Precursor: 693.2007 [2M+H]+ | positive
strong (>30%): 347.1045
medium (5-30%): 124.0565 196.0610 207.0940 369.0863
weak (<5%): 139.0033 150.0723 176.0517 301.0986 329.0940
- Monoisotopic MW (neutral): 346.0965
- Deduce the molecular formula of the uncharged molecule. C17H15FN2O5
- Interpreted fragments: 196.0610 C9H10NO4+
- Substructure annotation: carboxylic acid, amide, lactam, benzene ring, furan, aryl fluoride
- Proposed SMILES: CN(C(=O)c1ccc(C(=O)O)o1)C1CCN(c2ccccc2F)C1=O
- MS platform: Bruker timsTOF Pro 2
- CE: stepped 20/40/60 eV
- Collision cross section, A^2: 241.6
